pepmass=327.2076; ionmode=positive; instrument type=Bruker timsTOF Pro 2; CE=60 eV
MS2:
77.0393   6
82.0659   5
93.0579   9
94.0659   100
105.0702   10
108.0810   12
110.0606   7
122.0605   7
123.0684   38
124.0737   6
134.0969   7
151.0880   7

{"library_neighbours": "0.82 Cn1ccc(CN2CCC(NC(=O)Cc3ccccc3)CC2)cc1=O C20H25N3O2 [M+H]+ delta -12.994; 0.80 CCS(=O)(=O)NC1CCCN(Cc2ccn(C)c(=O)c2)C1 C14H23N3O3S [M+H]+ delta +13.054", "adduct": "[M+H]+", "neutral_mass": "326.1994", "formula": "C20H26N2O2", "smiles": "Cn1ccc(CN2CCC(OCCc3ccccc3)CC2)cc1=O"}
